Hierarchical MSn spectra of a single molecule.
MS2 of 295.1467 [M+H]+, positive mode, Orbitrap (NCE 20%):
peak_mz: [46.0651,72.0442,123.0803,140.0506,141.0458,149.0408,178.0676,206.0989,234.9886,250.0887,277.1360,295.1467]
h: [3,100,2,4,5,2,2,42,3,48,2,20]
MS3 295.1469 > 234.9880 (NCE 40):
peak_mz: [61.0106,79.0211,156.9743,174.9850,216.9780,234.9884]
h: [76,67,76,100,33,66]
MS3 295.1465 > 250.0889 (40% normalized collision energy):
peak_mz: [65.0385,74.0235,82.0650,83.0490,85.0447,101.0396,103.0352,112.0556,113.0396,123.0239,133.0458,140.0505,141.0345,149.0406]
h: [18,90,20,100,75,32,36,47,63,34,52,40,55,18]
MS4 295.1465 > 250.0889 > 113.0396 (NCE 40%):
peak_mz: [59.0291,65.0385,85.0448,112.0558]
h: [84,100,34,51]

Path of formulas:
C12H21F2N2O4+ -(C2H7N)-> C10H14F2NO4+ -(C4H8FNO3)-> C6H6FO+
FORMULA: C12H20F2N2O4
SMILES: CCOC(=O)C(F)(F)C1(O)CCN(C(=O)N(C)C)CC1
